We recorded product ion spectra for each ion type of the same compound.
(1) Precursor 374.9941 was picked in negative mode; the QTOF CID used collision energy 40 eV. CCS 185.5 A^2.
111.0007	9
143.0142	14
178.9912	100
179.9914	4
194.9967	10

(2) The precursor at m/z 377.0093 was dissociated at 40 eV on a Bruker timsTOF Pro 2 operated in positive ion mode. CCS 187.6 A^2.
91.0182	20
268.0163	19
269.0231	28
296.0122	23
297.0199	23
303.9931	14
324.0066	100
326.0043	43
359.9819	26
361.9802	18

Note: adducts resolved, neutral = 376.0014 from 374.9941 as [M-H]-; 376.0020 from 377.0093 as [M+H]+.
1. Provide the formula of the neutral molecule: C17H10Cl2N2O4
2. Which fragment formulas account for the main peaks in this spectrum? from the [M+H]+ precursor, 359.9819 C17H8Cl2NO4+, 324.0066 C17H7ClNO4+, 303.9931 C15H8Cl2NO2+, 296.0122 C16H7ClNO3+, 268.0163 C15H7ClNO2+
3. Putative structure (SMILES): NC(=O)c1ccc(Cl)c(NC(=O)c2cc(=O)c3cc(Cl)ccc3o2)c1
